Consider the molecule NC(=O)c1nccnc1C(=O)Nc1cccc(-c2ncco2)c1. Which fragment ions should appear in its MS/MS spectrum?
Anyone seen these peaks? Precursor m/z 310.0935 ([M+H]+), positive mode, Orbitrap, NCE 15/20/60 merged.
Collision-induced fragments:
52.0181 <100> 79.0289 <47> 89.0384 <62> 97.0395 <254> 106.0649 <63> 116.0493 <142> 117.0332 <23> 132.0680 <36> 133.0758 <22> 144.0442 <335> 150.0298 <147> 159.0551 <36> 161.0709 <1000> 171.0553 <228> 177.0659 <38> 187.0502 <53> 210.0663 <23> 249.0772 <145> 293.0671 <611> 310.0936 <102>
